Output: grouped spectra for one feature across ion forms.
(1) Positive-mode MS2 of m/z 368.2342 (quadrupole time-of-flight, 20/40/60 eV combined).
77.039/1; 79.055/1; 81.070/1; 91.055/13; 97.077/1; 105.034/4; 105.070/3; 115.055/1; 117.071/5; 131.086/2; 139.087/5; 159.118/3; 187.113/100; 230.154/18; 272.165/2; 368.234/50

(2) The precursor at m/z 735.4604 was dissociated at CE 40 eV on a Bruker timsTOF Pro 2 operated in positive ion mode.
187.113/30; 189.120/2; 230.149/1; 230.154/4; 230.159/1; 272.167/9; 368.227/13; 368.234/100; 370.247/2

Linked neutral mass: 367.2269 from 368.2342 as [M+H]+; 367.2266 from 735.4604 as [2M+H]+
1. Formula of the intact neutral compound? C22H29N3O2
2. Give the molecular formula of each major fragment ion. from the [2M+H]+ precursor, 368.234 C22H30N3O2+; 272.167 C17H22NO2+; 230.154 C15H20NO+; 187.113 C13H15O+
3. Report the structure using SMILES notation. Cc1n[nH]c(C)c1C1COCCN1C(=O)c1ccc(C2CCCCC2)cc1
